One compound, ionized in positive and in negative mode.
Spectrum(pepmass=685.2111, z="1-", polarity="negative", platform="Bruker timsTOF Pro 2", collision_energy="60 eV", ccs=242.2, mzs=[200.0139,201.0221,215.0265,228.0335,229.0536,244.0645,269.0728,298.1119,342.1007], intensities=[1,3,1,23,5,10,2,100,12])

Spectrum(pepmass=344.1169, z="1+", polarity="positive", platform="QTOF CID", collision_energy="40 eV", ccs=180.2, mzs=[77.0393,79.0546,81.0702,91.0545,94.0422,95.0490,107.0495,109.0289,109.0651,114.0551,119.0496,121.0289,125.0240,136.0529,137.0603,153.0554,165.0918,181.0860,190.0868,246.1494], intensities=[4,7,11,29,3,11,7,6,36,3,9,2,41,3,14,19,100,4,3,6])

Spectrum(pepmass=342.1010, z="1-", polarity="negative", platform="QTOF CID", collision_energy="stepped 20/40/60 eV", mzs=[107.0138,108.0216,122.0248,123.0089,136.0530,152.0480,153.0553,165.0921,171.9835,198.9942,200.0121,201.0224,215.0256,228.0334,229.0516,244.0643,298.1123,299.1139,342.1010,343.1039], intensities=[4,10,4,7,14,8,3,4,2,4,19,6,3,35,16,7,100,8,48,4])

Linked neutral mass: 343.1092 from 685.2111 as [2M-H]-; 343.1096 from 344.1169 as [M+H]+; 343.1083 from 342.1010 as [M-H]-
Q: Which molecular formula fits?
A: C15H21NO6S
Q: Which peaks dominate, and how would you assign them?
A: from the [2M-H]- precursor, 342.1007 C15H20NO6S-; 298.1119 C14H20NO4S-; 244.0645 C10H14NO4S-; 229.0536 C10H13O4S-; 228.0335 C9H10NO4S-
Q: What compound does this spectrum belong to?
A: 1-(3,4-diethoxybenzenesulfonyl)pyrrolidine-3-carboxylic acid
Q: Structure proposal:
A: CCOc1ccc(S(=O)(=O)N2CCC(C(=O)O)C2)cc1OCC
